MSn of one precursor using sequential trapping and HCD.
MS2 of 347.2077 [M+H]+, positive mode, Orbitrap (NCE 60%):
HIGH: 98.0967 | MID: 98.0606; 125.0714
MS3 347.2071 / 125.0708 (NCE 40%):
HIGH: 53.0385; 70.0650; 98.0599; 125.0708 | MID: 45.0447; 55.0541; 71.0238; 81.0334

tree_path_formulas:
C18H27N4O3+, minus C12H18N2O2 gives C6H9N2O+
Write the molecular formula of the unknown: C18H26N4O3. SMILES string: Cc1ncnc(OCC2CCN(C(=O)C3CCC(=O)NC3)CC2)c1C.
